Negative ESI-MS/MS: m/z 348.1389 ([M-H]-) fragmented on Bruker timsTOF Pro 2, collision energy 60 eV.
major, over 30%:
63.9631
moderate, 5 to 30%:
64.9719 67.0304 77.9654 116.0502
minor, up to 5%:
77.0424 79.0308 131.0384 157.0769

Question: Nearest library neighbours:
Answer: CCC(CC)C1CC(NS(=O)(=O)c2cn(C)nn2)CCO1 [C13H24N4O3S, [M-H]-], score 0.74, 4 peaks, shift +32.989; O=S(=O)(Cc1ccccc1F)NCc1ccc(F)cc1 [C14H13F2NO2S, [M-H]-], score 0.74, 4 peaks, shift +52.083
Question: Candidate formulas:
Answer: C17H23N3O3S (+0.5 ppm), C12H23F4N3O2S (+4.2 ppm), C16H26Cl2FN3 (-7.5 ppm), C13H19N9OS (+8.2 ppm); 60 CHNOPSFCl formulas within 10 ppm
Question: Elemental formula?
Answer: C17H23N3O3S
Question: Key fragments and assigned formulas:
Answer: 157.0769 C10H9N2-; 116.0502 C8H6N-; 77.9654 NO2S-; 67.0304 C3H3N2-; 64.9719 HO2S-; 63.9631 O2S-
Question: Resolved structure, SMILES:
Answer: c1cc(CNS(=O)(=O)CC2CCOCC2)ccc1Cn1cccn1
